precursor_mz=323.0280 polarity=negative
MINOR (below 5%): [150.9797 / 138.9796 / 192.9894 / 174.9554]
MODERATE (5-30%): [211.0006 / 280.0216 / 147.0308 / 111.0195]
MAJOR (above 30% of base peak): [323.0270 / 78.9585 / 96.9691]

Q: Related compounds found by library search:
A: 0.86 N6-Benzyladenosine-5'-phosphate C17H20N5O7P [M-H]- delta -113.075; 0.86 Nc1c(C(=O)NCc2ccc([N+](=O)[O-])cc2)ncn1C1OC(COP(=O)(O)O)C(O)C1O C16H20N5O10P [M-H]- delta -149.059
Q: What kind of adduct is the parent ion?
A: [M-H]-
Q: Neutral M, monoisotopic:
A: 324.0359
Q: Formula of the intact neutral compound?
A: C9H13N2O9P
Q: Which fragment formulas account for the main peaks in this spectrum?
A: 211.0006 C5H8O7P-, 96.9691 H2O4P-, 78.9585 O3P-
Q: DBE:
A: 5
Q: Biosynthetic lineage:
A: Carbohydrates > Nucleosides > Pyrimidine nucleos(t)ides
Q: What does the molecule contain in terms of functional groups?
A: alcohol; phosphate; pyrimidine
Q: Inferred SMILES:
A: O=c1ccn(C2OC(COP(=O)(O)O)C(O)C2O)c(=O)[nH]1
Q: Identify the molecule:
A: Uridine 5'-monophosphate
Q: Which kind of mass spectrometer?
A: Orbitrap ID-X
Q: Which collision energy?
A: NCE 20
